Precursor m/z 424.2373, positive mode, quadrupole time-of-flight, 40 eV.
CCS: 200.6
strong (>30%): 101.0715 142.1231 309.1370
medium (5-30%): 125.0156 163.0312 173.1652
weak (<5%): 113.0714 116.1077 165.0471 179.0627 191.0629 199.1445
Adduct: [M+H]+
Neutral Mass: 423.2289
Candidate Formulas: C21H39Cl2NO3 (-1.6 ppm), C20H30F5N3O (-2.1 ppm), C22H34ClN3O3 (+2.7 ppm), C18H32F3N5OS (+4.9 ppm); 70 CHNOPSFCl formulas within 10 ppm
Formula: C22H34ClN3O3
Precursor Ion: C22H35ClN3O3+
Fragments: 309.1370 C16H22ClN2O2+, 191.0629 C12H12Cl+, 173.1652 C9H21N2O+, 163.0312 C10H8Cl+, 142.1231 C8H16NO+, 125.0156 C7H6Cl+, 113.0714 C5H9N2O+, 101.0715 C4H9N2O+
Smiles: C1COCCC1(CNC(=O)N(C)CCN1CC(C)OC(C)C1)c1ccc(Cl)cc1
